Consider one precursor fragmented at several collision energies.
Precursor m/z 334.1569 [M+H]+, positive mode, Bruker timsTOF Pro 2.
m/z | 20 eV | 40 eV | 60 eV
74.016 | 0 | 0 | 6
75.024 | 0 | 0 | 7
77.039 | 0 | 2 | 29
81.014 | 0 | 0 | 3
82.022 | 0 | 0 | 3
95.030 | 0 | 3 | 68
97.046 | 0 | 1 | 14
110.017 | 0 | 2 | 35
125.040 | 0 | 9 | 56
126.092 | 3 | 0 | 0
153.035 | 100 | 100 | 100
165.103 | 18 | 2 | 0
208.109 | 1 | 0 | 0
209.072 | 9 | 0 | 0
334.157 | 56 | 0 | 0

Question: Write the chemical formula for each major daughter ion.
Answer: 153.035 C8H6FO2+; 125.040 C7H6FO+; 97.046 C6H6F+; 95.030 C6H4F+; 77.039 C6H5+
Question: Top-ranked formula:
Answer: C17H20FN3O3
Question: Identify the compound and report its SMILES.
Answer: COc1ccc(C(=O)NC2CCC(Cc3nnc(C)o3)C2)cc1F
